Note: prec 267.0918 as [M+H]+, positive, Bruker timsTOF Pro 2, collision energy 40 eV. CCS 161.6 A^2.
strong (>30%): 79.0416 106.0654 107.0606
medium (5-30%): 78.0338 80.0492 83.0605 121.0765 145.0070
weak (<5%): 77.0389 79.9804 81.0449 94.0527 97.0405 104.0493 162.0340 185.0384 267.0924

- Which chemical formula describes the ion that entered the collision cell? C11H15N4O2S+
- Identify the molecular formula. C11H14N4O2S
- Which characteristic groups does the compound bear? sulfonamide, pyridine, pyrazole
- In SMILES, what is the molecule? c1ccncc1C(C)NS(=O)(=O)c1cnn(C)c1
